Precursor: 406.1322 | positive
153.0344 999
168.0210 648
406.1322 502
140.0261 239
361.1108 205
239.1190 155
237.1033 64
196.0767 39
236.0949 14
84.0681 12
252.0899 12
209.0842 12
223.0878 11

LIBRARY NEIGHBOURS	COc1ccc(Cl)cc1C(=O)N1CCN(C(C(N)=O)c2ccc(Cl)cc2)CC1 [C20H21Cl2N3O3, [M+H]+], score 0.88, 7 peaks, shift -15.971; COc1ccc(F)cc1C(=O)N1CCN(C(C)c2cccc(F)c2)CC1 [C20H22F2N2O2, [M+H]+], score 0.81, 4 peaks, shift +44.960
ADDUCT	[M+H]+
NEUTRAL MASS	405.1255
FORMULA	C20H21ClFN3O3
FRAGMENTS	361.1108 C19H19ClFN2O2+, 239.1190 C12H16FN2O2+, 237.1033 C12H14FN2O2+, 196.0767 C10H11FNO2+, 168.0210 C8H7ClNO+, 153.0344 C8H6FO2+, 140.0261 C7H7ClN+
GROUPS	amide; methoxy; tertiary amine; benzene ring; piperazine; aryl fluoride; aryl chloride
SMILES	c1cc(OC)c(C(=O)N2CCN(C(C(N)=O)c3ccc(Cl)cc3)CC2)cc1F
INSTRUMENT	Orbitrap ID-X
COLLISION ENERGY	NCE 20
